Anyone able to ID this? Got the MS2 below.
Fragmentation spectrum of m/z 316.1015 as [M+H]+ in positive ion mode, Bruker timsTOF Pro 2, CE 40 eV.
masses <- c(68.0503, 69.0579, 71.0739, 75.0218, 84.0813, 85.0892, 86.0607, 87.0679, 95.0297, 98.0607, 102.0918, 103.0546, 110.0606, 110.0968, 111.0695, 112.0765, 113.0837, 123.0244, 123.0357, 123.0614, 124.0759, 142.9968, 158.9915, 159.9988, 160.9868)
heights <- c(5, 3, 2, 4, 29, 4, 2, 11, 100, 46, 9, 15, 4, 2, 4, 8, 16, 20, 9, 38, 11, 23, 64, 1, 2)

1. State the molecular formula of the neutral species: C14H18FNO4S
2. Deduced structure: CC(C(=O)N(C)C1CC(O)C1)S(=O)(=O)c1ccc(F)cc1
